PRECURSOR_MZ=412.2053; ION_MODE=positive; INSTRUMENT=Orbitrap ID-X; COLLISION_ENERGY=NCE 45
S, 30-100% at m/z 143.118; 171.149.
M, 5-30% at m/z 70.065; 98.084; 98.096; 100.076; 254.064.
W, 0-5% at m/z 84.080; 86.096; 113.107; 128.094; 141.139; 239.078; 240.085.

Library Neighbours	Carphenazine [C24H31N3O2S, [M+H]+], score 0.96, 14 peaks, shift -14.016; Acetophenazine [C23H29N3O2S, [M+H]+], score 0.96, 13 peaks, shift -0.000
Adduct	[M+H]+
Candidate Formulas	C23H29N3O2S (-0.1 ppm), C15H30F5N3O2S (+0.3 ppm), C18H30ClN7S (+2.0 ppm), C20H27F2N3O4 (+2.6 ppm); 46 CHNOPSFCl formulas within 5 ppm
Formula	C23H29N3O2S
Precursor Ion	C23H30N3O2S+
Class	Benzothiazines / Phenothiazines
Smiles	CC(=O)c1ccc2c(c1)N(CCCN1CCN(CCO)CC1)c1ccccc1S2
Name	Acetophenazine
